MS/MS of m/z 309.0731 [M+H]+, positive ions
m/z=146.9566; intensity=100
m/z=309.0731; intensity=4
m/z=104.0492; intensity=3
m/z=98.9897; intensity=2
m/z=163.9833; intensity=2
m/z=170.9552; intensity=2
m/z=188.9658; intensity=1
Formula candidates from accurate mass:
C11H17O8P (-0.9 ppm), C14H16N2O2S2 (+1.6 ppm), C9H11F3N6OS (-2.9 ppm), C12H18FO4PS (+3.5 ppm); 39 CHNOPSFCl formulas within 5 ppm
Suggest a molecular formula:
C14H16N2O2S2
Note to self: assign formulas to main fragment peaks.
146.9566 C4H3O2S2+, 104.0492 C7H6N+
Functional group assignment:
sulfonamide, benzene ring, thiophene
Output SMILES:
CCCN=C(NS(=O)(=O)c1cccs1)c1ccccc1
Instrument:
Orbitrap ID-X
Which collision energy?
30% (normalized)
